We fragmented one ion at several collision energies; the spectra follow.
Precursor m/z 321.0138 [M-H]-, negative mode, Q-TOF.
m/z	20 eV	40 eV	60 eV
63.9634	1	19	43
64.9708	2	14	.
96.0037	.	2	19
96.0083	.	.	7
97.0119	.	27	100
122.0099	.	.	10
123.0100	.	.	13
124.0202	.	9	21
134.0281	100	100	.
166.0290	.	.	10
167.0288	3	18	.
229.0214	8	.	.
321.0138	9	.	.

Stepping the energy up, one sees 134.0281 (C4H8NO2S-) lose its lead to 97.0119 (C5H5S-).
FORMULA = C11H15ClN2O3S2
SMILES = O=C(NCCc1ccc(Cl)s1)N1CCS(=O)(=O)CC1
NAME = N-[2-(5-chlorothiophen-2-yl)ethyl]-1,1-dioxo-1lambda6-thiomorpholine-4-carboxamide
